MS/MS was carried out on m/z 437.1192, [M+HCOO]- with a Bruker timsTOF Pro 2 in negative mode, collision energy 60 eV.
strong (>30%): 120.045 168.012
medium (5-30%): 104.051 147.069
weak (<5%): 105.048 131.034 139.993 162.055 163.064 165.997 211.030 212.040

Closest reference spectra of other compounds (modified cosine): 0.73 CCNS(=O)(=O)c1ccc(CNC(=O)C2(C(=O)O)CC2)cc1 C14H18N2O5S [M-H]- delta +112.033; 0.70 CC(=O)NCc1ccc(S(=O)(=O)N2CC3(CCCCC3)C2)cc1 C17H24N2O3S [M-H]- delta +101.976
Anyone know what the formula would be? C19H21FN2O4S
Annotation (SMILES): c1cc(F)cc(C2COCCN2S(=O)(=O)c2ccc(CNC(C)=O)cc2)c1
